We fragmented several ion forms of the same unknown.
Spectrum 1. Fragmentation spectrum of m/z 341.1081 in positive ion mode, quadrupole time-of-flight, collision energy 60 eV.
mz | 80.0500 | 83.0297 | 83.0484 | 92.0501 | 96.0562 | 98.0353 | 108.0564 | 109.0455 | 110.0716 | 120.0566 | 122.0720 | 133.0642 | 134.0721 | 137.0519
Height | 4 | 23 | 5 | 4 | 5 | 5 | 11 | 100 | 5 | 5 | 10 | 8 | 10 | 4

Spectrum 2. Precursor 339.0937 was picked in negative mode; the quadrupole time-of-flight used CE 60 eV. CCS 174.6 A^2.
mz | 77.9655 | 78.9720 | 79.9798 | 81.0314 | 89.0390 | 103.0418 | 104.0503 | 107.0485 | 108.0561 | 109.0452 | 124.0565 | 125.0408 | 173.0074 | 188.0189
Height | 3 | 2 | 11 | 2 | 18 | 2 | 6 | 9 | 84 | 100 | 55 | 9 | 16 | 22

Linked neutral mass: 340.1008 from 341.1081 as [M+H]+; 340.1010 from 339.0937 as [M-H]-
{"formula": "C14H17FN4O3S", "fragments": "from the [M+H]+ precursor, 110.0716 C5H8N3+, 109.0455 C7H6F+, 98.0353 C3H4N3O+, 83.0484 C5H7O+, 80.0500 C5H6N+", "smiles": "N(CC1CCC(c2ncn[nH]2)O1)S(=O)(=O)c1ccc(C)c(F)c1"}
